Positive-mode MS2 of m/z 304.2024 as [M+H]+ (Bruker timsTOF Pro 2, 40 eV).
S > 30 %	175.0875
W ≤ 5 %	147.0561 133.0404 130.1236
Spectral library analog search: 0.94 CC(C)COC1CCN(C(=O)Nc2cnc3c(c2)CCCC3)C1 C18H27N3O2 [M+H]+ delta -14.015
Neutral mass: 303.1947
Which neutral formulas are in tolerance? C17H25N3O2 (+1.5 ppm), C12H26ClN7 (+4.3 ppm), C10H22FN9O (+6.6 ppm), C15H24F3N3 (+9.5 ppm), C14H29N3O2S (-9.6 ppm); 10 CHNOPSFCl formulas within 10 ppm
Predicted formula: C17H25N3O2
Assign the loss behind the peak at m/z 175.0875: C7H15NO
What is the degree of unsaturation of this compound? 7
Name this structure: 4-(hydroxymethyl)-N-(5,6,7,8-tetrahydroquinolin-3-yl)azepane-1-carboxamide
2D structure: O=C(Nc1cnc2c(c1)CCCC2)N1CCCC(CO)CC1
